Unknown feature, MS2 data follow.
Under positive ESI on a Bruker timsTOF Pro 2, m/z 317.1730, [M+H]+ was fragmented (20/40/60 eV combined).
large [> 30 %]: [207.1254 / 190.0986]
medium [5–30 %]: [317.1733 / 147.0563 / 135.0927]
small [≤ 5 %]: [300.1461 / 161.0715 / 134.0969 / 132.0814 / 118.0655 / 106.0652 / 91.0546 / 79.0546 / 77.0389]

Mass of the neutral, [M+H]+ basis: 317.1730 - 1.0073 = 316.1657 Da
Elemental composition C15H20N6O2 (+3.0 ppm, RDBE 9), picked from 34 formulas within 10 ppm.
My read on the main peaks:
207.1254 C10H15N4O+, loss of C5H6N2O
190.0986 C10H12N3O+, loss of C5H9N3O
147.0563 C8H7N2O+, loss of C7H14N4O
135.0927 C8H11N2+, loss of C7H10N4O2
Fragmentation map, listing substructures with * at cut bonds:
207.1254 *CN1CCCC(c2cc(C(N)=O)[nH]n2)C1
190.0986 *CN1CCCC(c2cc(C(*)=O)[nH]n2)C1
Here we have 3-{1-[(3-cyclopropyl-1,2,4-oxadiazol-5-yl)methyl]piperidin-3-yl}-1H-pyrazole-5-carboxamide, C15H20N6O2, whose SMILES is NC(=O)c1cc(C2CCCN(Cc3nc(C4CC4)no3)C2)n[nH]1.
